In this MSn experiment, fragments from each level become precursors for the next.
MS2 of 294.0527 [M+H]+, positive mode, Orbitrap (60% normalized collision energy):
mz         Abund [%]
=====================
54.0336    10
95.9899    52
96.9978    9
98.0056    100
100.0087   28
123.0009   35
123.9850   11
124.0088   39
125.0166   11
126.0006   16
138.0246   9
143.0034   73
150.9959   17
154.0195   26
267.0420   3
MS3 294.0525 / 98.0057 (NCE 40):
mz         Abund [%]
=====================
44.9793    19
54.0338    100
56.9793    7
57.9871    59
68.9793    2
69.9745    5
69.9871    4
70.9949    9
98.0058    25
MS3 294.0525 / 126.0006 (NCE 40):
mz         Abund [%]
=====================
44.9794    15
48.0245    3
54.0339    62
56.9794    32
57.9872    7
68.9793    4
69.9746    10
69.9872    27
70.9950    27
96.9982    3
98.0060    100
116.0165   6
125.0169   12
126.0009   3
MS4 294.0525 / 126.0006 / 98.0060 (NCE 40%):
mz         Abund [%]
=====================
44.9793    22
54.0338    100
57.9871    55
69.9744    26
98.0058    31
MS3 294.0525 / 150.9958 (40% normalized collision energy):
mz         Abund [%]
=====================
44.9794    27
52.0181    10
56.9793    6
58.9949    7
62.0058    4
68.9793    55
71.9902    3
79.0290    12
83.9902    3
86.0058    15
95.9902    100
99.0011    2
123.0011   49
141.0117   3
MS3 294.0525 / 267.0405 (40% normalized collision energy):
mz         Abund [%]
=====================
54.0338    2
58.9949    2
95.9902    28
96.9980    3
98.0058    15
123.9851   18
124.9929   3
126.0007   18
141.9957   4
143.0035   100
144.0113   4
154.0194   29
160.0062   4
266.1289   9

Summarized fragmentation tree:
C10H11F3N3O2S+, minus C4H8F3NO gives C6H3N2OS+
C10H11F3N3O2S+, minus CHN gives C9H10F3N2O2S+
What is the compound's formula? C10H10F3N3O2S
What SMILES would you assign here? CC(O)(CNC(=O)c1csc2cncn12)C(F)(F)F
